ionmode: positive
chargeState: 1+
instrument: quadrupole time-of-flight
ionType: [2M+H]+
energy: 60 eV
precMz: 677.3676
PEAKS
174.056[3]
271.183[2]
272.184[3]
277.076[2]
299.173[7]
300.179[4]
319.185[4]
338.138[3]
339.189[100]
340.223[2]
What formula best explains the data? C18H24F2N2O2. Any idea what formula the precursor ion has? C36H49F4N4O4+. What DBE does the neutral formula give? 7.
